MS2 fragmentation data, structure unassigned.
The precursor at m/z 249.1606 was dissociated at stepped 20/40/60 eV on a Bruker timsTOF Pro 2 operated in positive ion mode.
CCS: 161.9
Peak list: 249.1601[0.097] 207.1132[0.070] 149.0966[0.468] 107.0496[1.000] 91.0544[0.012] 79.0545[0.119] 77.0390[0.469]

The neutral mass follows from [M+H]+ as 249.1606 - 1.0073 = 248.1533 Da.
Exam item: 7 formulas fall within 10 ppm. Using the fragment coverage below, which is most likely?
C14H20N2O2 +3.4 ppm, 100%
C9H21ClN6 +6.9 ppm, 72%
C7H17FN8O +9.6 ppm, 31%
Record: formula C14H20N2O2; mass accuracy +3.4 ppm; RDBE 6; chosen by fragment support.
Diagnostic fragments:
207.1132 C11H15N2O2+, loss of propene (C3H6)
149.0966 C10H13O+, loss of C4H8N2O
107.0496 C7H7O+, loss of C7H14N2O
79.0545 C6H7+, loss of C8H14N2O2
77.0390 C6H5+, loss of C8H16N2O2; phenyl
Verdict: C=CCNC(=O)NCc1cccc(OC(C)C)c1 (formula C14H20N2O2).
